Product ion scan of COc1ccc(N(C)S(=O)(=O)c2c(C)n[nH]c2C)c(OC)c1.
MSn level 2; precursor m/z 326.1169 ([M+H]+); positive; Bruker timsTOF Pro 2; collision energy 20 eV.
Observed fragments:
(151.064 115)|(152.071 62)|(161.039 151)|(166.087 592)|(167.095 1000)|
(326.118 134)
CCS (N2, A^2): 171.9
